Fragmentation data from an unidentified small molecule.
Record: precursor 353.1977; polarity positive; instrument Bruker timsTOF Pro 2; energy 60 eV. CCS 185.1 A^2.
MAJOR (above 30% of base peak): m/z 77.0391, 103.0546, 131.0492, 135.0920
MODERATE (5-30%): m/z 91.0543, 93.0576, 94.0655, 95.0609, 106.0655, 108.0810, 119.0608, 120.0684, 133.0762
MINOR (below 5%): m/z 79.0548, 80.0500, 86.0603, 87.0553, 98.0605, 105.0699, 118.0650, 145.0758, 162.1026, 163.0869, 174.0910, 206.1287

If [M+H]+ is correct, the neutral compound is 353.1977 - 1.0073 = 352.1904 Da.
Of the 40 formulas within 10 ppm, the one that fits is C20H24N4O2 (+1.4 ppm, RDBE 11).
Identify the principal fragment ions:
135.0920 C8H11N2+, loss of C12H14N2O2
131.0492 C9H7O+, loss of C11H18N4O
108.0810 C7H10N+, loss of C13H15N3O2
103.0546 C8H7+, loss of C12H18N4O2
95.0609 C5H7N2+, loss of C15H18N2O2
94.0655 C6H8N+, loss of C14H17N3O2
77.0391 C6H5+, loss of C14H20N4O2; phenyl
Cleavage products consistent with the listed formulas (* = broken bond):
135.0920 *C1CCc2cnn(C)c2C1
131.0492 *C(=O)CC(*)c1ccccc1
103.0546 *CC(*)c1ccccc1
77.0391 *c1ccccc1
These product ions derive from Cn1ncc2c1CC(C(=O)N1CCNC(=O)CC1c1ccccc1)CC2, molecular formula C20H24N4O2.
